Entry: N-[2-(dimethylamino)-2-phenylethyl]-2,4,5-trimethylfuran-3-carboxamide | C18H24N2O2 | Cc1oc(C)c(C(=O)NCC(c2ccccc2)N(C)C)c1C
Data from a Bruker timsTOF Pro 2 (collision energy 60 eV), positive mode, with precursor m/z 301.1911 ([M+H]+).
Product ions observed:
137.0603 999 C8H9O2+
128.0500 36 C9H6N+
109.0653 376 C7H9O+
95.0496 398 C6H7O+
81.0703 97 C6H9+
79.0547 94 C6H7+
67.0547 421 C5H7+
65.0390 61 C5H5+
CCS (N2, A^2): 176.1
